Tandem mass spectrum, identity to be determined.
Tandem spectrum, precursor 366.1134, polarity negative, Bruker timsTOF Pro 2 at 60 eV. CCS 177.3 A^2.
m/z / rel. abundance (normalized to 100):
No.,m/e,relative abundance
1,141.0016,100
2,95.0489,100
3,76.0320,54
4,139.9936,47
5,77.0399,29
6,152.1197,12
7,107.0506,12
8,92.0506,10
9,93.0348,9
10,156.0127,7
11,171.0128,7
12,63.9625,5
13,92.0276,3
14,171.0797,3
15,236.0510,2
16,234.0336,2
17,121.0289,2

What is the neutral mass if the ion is [M-H]-? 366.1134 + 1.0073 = 367.1207 Da.
Entry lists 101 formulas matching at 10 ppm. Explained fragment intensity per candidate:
C15H19FN5O3P -0.8 ppm, 99%
C16H21N3O5S +1.3 ppm, 100%
C17H17N7OS -2.3 ppm, 99%
C11H16F3N7O4 -2.5 ppm, 99%
C11H22ClN7O3S +3.7 ppm, 100%
Product-ion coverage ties C16H21N3O5S with C11H22ClN7O3S; formula assigned as C16H21N3O5S (+1.3 ppm, RDBE 8).
Sub-formulas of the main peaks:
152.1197 C8H14N3-, loss of C8H6O5S
141.0016 C6H5O2S-, loss of C10H15N3O3
139.9936 C4H2N3OS-, loss of C12H18O4
107.0506 C7H7O-, loss of C9H13N3O4S
95.0489 C6H7O-, loss of C10H13N3O4S
77.0399 C6H5-, loss of C10H15N3O5S
76.0320 C6H4-, loss of C10H16N3O5S
Fragment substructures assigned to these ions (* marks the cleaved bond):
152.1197 *Nc1cc(C)n(C(C)CC)n1
107.0506 *c1ccc(OC)c(*)c1
The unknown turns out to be 5-{[1-(butan-2-yl)-5-methyl-1H-pyrazol-3-yl]sulfamoyl}-2-methoxybenzoic acid; its formula is C16H21N3O5S and its SMILES is CCC(C)n1nc(NS(=O)(=O)c2ccc(OC)c(C(=O)O)c2)cc1C.
